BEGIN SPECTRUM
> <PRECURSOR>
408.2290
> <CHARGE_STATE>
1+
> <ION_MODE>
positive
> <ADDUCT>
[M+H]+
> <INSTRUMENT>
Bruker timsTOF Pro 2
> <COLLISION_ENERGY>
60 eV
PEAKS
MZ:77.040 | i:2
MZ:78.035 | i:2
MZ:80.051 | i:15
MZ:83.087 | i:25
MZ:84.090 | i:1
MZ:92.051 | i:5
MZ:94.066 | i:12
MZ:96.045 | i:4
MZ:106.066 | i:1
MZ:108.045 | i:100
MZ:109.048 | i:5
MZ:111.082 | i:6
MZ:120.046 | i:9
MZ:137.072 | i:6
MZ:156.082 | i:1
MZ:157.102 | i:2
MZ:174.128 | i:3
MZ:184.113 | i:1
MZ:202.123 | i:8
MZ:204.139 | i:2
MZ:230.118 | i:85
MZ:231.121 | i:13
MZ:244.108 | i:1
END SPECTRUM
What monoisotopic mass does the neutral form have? 407.2209
State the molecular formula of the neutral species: C24H29N3O3
Functional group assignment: amide, benzene ring, pyridine
Assigned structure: O=C(NCc1ccc(OCC2CC2)nc1)c1cccc(NC(=O)C2CCCCC2)c1
Molecule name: 3-cyclohexaneamido-N-{[6-(cyclopropylmethoxy)pyridin-3-yl]methyl}benzamide
